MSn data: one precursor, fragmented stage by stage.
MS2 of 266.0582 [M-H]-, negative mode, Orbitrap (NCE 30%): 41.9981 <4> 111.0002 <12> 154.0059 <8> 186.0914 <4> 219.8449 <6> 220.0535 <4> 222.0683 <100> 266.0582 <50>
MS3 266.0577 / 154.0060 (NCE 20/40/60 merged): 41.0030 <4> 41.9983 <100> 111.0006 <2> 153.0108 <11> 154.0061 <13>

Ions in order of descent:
C13H13ClNO3-, minus C6H8O2 gives C7H5ClNO-
Formula	C13H14ClNO3
Smiles	O=C(O)C1CCN(C(=O)c2ccc(Cl)cc2)CC1
